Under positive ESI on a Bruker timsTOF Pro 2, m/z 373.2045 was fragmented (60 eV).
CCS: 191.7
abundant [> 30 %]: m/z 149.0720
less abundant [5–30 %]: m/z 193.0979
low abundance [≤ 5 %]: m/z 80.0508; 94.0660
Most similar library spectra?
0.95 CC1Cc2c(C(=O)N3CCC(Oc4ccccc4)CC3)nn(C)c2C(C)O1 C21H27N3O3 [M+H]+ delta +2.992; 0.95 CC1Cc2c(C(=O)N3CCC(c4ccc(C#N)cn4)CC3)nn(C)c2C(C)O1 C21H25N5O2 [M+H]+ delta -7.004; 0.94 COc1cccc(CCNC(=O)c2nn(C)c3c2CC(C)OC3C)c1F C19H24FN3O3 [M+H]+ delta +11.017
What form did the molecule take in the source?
[M+H]+
Formula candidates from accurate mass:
C14H31Cl2FN6 (+0.3 ppm), C12H32N6O3S2 (-1.4 ppm), C16H33FO6S (-2.6 ppm), C20H25FN4O2 (+2.9 ppm); 63 CHNOPSFCl formulas within 10 ppm
Which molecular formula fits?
C20H25FN4O2
Assigned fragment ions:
193.0979 C10H13N2O2+
functional_groups:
amide, pyridine, piperidine, pyrazole, aryl fluoride
Give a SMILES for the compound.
CC1Cc2c(C(=O)N3CCC(c4ccc(F)cn4)CC3)nn(C)c2C(C)O1
